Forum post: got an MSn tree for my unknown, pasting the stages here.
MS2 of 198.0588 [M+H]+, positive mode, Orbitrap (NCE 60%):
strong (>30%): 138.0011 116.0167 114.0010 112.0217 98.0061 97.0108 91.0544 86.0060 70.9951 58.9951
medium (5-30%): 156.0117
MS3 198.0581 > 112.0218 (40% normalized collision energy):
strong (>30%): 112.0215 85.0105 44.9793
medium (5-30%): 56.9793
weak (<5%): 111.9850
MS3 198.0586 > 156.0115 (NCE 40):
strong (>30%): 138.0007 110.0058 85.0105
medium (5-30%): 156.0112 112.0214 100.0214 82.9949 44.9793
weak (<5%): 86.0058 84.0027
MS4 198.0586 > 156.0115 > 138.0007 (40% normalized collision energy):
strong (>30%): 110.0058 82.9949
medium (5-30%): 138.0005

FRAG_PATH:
C9H12NO2S+ -(C4H6O2)-> C5H6NS+
C9H12NO2S+ -(C3H6)-> C6H6NO2S+ -(H2O)-> C6H4NOS+
{"formula": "C9H11NO2S", "smiles": "O=C(O)c1scnc1C1CCCC1"}
